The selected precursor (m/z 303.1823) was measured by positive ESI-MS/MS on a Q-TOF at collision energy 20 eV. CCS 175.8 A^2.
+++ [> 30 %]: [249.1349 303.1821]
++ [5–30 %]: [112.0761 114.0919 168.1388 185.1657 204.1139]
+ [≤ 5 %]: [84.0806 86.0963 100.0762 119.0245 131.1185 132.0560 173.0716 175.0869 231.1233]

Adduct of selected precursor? [M+H]+
Possible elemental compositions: C16H22N4O2 (+2.5 ppm), C14H27N2O3P (-3.0 ppm), C11H22F4N4O (+6.8 ppm); 16 CHNOPSFCl formulas within 10 ppm
What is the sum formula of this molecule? C16H22N4O2
Formula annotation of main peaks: 249.1349 C12H17N4O2+; 204.1139 C11H14N3O+; 185.1657 C10H21N2O+; 168.1388 C10H18NO+; 131.1185 C6H15N2O+; 114.0919 C6H12NO+; 112.0761 C6H10NO+; 100.0762 C5H10NO+
Q: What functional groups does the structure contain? amide; tertiary amine; nitrile; morpholine
Structural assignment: CN1CCOC(CN(CC2CC2)C(=O)c2c[nH]c(C#N)c2)C1
